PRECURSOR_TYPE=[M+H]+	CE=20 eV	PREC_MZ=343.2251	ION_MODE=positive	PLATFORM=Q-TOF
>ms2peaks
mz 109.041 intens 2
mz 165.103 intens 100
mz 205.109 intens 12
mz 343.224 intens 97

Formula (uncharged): C18H26N6O
Which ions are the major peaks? 205.109 C10H13N4O+, 165.103 C9H13N2O+
Identify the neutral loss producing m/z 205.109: C8H14N2
Which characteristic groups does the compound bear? amide, piperidine, pyrazole, pyrimidine
Top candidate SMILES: CCCCn1ncc(C(=O)N2CCCC(c3ccnc(N)n3)C2)c1C
